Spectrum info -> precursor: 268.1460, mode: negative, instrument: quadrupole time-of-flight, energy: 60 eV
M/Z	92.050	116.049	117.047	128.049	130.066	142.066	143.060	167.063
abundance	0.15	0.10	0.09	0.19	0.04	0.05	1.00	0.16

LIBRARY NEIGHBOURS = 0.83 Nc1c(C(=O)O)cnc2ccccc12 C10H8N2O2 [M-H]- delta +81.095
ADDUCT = [M-H]-
CANDIDATE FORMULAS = C8H21ClFN7 (+0.7 ppm), C16H19N3O (+1.7 ppm), C11H19F4N3 (+6.6 ppm); 12 CHNOPSFCl formulas within 10 ppm
FORMULA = C16H19N3O
FRAGMENTS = 167.063 C11H7N2-; 143.060 C9H7N2-; 142.066 C10H8N-; 128.049 C9H6N-; 92.050 C6H6N-
SMILES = CCC(=O)N1CCC(Nc2ccnc3ccccc23)C1
